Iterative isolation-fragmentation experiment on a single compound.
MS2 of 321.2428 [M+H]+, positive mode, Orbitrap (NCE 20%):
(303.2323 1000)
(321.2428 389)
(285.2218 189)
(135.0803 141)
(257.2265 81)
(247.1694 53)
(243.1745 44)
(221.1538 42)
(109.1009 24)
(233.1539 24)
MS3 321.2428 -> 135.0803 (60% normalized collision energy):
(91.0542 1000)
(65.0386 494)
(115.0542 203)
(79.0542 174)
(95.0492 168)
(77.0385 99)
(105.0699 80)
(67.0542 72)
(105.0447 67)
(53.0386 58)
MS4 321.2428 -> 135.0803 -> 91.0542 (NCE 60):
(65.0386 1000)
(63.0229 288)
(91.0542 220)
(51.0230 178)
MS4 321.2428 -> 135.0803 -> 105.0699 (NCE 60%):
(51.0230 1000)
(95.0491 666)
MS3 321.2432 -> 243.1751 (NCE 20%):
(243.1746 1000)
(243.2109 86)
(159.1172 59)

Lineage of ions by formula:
C20H33O3+ -(C11H22O2)-> C9H11O+ -(C2H4O)-> C7H7+
C20H33O3+ -(C11H22O2)-> C9H11O+ -(CH2O)-> C8H9+
C20H33O3+ -(C3H10O2)-> C17H23O+
Q: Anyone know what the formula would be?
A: C20H32O3
Q: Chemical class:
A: Lipids and lipid-like molecules > Prenol lipids > Diterpenoids
Q: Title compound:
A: DITERPENE DERIV 329
Q: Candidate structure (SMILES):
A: CC1=CC(=O)CC2C1(C)CCC(C)C2(C)CCC(C)CC(=O)O
Q: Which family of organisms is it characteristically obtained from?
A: Asteraceae
